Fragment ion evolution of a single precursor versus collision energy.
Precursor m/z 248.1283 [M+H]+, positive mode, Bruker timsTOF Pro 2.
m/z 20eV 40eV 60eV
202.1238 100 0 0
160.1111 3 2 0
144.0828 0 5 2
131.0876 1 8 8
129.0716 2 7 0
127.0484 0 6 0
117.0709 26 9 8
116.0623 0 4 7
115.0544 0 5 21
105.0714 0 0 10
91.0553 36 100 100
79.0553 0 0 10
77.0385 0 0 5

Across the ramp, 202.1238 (C13H16NO+) is the base peak at the low end and 91.0553 (C7H7+) at the high end.
1. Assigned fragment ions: 202.1238 C13H16NO+, 117.0709 C9H9+, 115.0544 C9H7+, 91.0553 C7H7+
2. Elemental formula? C14H17NO3
3. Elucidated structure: O=C(O)C(=O)N1CCC(Cc2ccccc2)CC1
4. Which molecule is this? 2-(4-benzylpiperidin-1-yl)-2-oxoacetic acid
